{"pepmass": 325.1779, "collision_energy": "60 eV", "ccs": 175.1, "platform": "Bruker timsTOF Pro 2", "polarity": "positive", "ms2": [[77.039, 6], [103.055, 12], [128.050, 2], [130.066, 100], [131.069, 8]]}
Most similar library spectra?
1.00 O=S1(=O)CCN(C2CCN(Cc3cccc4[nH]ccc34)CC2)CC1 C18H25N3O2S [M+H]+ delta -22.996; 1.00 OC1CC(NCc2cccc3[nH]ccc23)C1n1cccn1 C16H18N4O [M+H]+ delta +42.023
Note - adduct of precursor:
[M+H]+
Formulas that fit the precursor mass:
C17H20N6O (+2.4 ppm), C9H24N8O3S (+4.4 ppm), C14H24N6OS (-8.0 ppm), C18H25FO4 (-9.5 ppm); 35 CHNOPSFCl formulas within 10 ppm
Neutral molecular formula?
C17H20N6O
Annotate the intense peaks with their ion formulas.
130.066 C9H8N+, 77.039 C6H5+
Output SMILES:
NC(=O)c1ncn(C2CCCN(Cc3cccc4[nH]ccc34)C2)n1
Which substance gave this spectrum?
1-{1-[(1H-indol-4-yl)methyl]piperidin-3-yl}-1H-1,2,4-triazole-3-carboxamide
